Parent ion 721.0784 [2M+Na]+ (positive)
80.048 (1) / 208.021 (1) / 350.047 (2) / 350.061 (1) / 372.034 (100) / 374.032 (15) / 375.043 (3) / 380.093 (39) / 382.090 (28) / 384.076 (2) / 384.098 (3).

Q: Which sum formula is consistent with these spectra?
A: C16H15NO4S2
Q: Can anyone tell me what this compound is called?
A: 2-[(3,4-dimethoxybenzenesulfinyl)methyl]-5-(thiophen-2-yl)-1,3-oxazole
Q: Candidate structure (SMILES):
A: COc1ccc(S(=O)Cc2ncc(-c3cccs3)o2)cc1OC
Q: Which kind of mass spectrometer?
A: Bruker timsTOF Pro 2
Q: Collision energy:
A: 20 eV
Q: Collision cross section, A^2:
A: 257.0
